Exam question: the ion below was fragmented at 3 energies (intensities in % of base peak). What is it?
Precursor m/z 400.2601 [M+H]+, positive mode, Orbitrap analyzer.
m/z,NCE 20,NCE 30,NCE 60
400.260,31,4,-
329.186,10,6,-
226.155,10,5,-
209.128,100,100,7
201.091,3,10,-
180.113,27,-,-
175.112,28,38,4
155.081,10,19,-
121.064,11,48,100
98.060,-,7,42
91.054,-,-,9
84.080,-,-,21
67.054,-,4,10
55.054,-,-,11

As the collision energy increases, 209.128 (C11H17N2O2+) gives way to 121.064 (C8H9O+) as the dominant ion.
Which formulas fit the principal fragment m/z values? 329.186 C19H25N2O3+, 209.128 C11H17N2O2+, 180.113 C9H14N3O+, 175.112 C12H15O+, 155.081 C7H11N2O2+, 121.064 C8H9O+, 98.060 C5H8NO+, 84.080 C5H10N+
Empirical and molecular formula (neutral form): C23H33N3O3
Enter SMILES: COc1cccc(CC(NC(=O)C2CCCN(C(=O)N3CCCC3)C2)C2CC2)c1
